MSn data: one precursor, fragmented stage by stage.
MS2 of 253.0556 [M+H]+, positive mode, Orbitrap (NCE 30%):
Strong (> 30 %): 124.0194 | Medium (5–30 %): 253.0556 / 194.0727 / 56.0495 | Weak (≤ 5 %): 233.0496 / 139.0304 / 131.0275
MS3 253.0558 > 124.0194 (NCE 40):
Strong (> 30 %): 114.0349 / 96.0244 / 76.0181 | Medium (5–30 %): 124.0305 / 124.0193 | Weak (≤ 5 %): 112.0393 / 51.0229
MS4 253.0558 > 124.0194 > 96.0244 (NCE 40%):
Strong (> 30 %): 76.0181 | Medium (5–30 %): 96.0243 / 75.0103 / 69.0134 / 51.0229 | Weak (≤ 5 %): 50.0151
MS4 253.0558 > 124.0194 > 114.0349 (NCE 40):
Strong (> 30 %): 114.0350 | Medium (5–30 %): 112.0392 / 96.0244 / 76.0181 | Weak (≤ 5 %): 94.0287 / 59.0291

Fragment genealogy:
C10H10FN4OS+ -(C4H7N3S)-> C6H3FNO+ -(CO)-> C5H3FN+
Formula	C10H9FN4OS
Name	N-(5-Ethyl-1,3,4-thiadiazol-2-yl)-6-fluoropyridine-3-carboxamide
Smiles	CCc1nnc(NC(=O)c2ccc(F)nc2)s1
